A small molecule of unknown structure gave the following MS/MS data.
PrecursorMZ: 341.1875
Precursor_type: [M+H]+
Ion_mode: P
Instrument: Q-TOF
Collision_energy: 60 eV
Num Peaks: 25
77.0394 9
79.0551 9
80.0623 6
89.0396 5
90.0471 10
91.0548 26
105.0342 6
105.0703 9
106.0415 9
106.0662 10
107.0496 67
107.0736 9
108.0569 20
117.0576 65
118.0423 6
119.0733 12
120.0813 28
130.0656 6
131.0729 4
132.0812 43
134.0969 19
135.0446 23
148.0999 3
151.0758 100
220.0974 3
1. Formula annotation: C20H24N2O3
2. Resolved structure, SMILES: COc1ccc(CC(=O)N2CCN(C)Cc3ccccc32)cc1OC
3. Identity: 2-(3,4-dimethoxyphenyl)-1-(4-methyl-2,3,4,5-tetrahydro-1H-1,4-benzodiazepin-1-yl)ethan-1-one
